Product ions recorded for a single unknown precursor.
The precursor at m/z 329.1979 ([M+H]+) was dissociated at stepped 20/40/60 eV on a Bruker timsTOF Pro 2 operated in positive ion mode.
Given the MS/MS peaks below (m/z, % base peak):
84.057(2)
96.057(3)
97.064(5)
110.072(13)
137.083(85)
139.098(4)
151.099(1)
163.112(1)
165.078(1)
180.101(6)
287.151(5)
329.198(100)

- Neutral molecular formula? C18H24N4O2
- Structure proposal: c1c(C)ccc(C(C)C)c1OCC(=O)N1CCn2c(C)nnc2C1
